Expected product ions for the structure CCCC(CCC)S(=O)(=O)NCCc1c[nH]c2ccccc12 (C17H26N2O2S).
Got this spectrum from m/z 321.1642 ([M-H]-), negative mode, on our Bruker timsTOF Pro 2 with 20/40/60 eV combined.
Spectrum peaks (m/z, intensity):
78.9723 : 180 = HNO2S-,
79.9802 : 158 = H2NO2S-,
178.0908 : 999 = C7H16NO2S-,
321.1636 : 266 = C17H25N2O2S-
